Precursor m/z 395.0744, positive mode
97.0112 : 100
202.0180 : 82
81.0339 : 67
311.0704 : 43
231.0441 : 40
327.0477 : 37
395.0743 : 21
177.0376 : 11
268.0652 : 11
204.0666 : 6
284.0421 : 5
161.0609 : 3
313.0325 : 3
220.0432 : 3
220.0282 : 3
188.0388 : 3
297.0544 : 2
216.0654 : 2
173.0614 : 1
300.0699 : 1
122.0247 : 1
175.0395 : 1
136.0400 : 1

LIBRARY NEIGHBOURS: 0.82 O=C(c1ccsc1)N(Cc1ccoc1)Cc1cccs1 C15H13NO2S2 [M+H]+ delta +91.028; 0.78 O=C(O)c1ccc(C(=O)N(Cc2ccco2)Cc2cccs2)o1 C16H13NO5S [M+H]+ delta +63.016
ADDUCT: [M+H]+
NEUTRAL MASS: 394.0657
FORMULA: C17H18N2O5S2
FRAGMENTS: 327.0477 C13H15N2O4S2+, 313.0325 C12H13N2O4S2+, 311.0704 C13H15N2O5S+, 204.0666 C11H10NO3+, 202.0180 C7H8NO4S+, 177.0376 C10H9OS+, 97.0112 C5H5S+, 81.0339 C5H5O+
SMILES: CS(=O)(=O)NCc1ccc(C(=O)N(Cc2ccco2)Cc2cccs2)o1
INSTRUMENT: Bruker timsTOF Pro 2
COLLISION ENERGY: 20 eV
CCS: 186.3
